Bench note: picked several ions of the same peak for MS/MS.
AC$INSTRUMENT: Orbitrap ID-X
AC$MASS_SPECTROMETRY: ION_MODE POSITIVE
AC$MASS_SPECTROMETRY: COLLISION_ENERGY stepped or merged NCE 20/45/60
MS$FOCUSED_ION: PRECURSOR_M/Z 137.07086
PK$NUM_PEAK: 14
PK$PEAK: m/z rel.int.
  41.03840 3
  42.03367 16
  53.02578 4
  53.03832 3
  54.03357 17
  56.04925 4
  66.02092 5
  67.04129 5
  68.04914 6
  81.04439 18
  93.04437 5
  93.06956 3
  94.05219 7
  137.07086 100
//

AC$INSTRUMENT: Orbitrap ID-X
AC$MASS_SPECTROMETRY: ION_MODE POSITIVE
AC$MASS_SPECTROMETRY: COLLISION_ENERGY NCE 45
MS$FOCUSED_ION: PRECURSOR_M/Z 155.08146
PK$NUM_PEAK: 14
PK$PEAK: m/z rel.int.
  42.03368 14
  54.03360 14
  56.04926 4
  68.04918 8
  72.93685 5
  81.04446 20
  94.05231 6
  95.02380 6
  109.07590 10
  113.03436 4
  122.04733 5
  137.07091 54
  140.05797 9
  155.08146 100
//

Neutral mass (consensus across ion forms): 154.0741 from 137.07086 as [M+H-H2O]+; 154.0742 from 155.08146 as [M+H]+
formula	C7H10N2O2
fragments	from the [M+H-H2O]+ precursor, 94.05219 C5H6N2+, 93.04437 C5H5N2+, 81.04439 C4H5N2+, 66.02092 C3H2N2+
smiles	CCc1cc(C(=O)O)nn1C
